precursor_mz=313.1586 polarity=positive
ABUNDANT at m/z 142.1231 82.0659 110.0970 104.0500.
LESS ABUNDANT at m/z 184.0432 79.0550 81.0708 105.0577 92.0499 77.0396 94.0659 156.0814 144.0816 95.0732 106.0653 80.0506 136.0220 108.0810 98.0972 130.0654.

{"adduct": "[M+H]+", "neutral_mass": "312.1508", "candidate_formulas": "C15H24N2O3S (+1.8 ppm), C11H23F2N4O2P (-4.3 ppm), C12H26Cl2N4O (+9.5 ppm); 35 CHNOPSFCl formulas within 10 ppm", "formula": "C15H24N2O3S", "fragments": "184.0432 C8H10NO2S+, 142.1231 C8H16NO+, 110.0970 C7H12N+, 105.0577 C7H7N+, 104.0500 C7H6N+, 82.0659 C5H8N+, 81.0708 C6H9+, 79.0550 C6H7+", "diagnostic_ions": "77.0396 = phenyl", "name": "2-methanesulfonyl-N-{[4-(methoxymethyl)piperidin-4-yl]methyl}aniline", "smiles": "C(Nc1ccccc1S(C)(=O)=O)C1(COC)CCNCC1", "instrument": "Bruker timsTOF Pro 2", "collision_energy": "60 eV", "ccs": "168.2"}
